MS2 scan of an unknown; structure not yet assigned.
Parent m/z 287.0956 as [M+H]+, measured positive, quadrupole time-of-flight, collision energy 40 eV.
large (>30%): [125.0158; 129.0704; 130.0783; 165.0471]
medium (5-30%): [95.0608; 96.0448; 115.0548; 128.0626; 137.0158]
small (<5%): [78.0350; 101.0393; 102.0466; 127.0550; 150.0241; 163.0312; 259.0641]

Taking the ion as [M+H]+, the neutral mass is 287.0956 - 1.0073 = 286.0883 Da.
Neutral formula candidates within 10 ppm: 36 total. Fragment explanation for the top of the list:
C12H16FN2O3P +0.2 ppm, 100%
C11H12F2N4O3 +2.0 ppm, 100%
C16H15ClN2O +3.6 ppm, 100%
C15H15N2O2P +4.2 ppm, 100%
The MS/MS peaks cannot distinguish C16H15ClN2O from C11H12F2N4O3. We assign C16H15ClN2O (+3.6 ppm error, RDBE 10).
Observed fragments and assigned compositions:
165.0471 C10H10Cl+, loss of C6H6N2O
137.0158 C8H6Cl+, loss of C8H10N2O
130.0783 C10H10+, loss of C6H6ClN2O
129.0704 C10H9+, loss of C6H7ClN2O
125.0158 C7H6Cl+, loss of C9H10N2O; chlorobenzyl
Substructures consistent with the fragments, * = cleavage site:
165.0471 *C1(c2ccccc2Cl)CCC1
130.0783 *c1ccccc1C1(*)CCC1
129.0704 *c1ccccc1C1(*)CCC1
Note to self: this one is O=C(Nc1ccncc1)C1(c2ccccc2Cl)CCC1, C16H15ClN2O.
